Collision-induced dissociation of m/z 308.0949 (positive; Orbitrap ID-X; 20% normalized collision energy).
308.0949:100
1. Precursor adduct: [M+H]+
2. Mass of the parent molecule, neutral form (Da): 307.0876
3. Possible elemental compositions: C18H14ClN3 (0.0 ppm), C10H15ClF5N3 (+0.5 ppm), C9H18N5O3PS (+2.7 ppm); 24 CHNOPSFCl formulas within 5 ppm
4. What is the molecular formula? C18H14ClN3
